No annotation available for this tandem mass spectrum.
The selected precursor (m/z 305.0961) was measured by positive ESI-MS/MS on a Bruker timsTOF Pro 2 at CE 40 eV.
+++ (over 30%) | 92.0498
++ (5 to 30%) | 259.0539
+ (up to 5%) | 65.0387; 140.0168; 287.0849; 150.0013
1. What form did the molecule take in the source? [M+H]+
2. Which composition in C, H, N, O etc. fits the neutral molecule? C15H16N2O3S
3. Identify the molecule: ethyl 3-methyl-5-(6-methylpyridine-2-amido)thiophene-2-carboxylate
4. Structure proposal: CCOC(=O)c1sc(NC(=O)c2cccc(C)n2)cc1C
